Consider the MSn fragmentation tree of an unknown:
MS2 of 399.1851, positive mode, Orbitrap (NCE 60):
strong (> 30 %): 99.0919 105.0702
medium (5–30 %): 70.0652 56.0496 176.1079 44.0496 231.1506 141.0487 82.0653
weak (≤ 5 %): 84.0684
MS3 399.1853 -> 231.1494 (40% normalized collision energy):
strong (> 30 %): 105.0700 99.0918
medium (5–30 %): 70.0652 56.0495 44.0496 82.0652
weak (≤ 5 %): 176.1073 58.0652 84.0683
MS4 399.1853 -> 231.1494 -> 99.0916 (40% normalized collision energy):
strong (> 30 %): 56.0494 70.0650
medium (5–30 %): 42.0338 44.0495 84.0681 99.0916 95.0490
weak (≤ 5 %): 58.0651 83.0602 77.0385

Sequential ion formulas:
C21H27N4O2S+ -(C7H8N2OS)-> C14H19N2O+ -(C9H8O)-> C5H11N2+
What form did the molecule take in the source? [M+H]+. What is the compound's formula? C21H26N4O2S. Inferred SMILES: Cc1ccc(CC(=O)N2CCN(CC(=O)Nc3nc4c(s3)CCC4)CC2)cc1.
